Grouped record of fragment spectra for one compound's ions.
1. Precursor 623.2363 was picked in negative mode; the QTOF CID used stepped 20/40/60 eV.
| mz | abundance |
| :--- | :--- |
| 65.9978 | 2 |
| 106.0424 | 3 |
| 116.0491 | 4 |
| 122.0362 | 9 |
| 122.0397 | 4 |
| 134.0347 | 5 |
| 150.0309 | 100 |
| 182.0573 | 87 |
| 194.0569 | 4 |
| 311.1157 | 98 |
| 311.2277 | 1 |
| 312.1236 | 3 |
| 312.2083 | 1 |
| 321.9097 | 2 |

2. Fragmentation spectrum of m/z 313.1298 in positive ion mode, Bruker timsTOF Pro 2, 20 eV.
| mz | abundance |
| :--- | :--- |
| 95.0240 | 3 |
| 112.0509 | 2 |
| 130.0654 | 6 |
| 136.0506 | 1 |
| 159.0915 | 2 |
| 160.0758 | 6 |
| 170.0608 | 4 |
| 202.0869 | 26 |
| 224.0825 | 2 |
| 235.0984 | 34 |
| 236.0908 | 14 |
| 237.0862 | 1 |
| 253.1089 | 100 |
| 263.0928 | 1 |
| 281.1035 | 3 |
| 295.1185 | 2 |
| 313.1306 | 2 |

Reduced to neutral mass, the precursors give 312.1218 from 623.2363 as [2M-H]-; 312.1225 from 313.1298 as [M+H]+.
1. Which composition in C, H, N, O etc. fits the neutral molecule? C16H16N4O3
2. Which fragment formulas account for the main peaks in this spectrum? from the [2M-H]- precursor, 311.1157 C16H15N4O3-, 182.0573 C7H8N3O3-, 150.0309 C6H4N3O2-, 134.0347 C6H4N3O-, 122.0362 C5H4N3O-
3. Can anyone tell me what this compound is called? methyl 3-(1H-indol-3-yl)-2-[(1H-pyrazol-3-yl)formamido]propanoate
4. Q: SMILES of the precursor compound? COC(=O)C(Cc1c[nH]c2ccccc12)NC(=O)c1cc[nH]n1
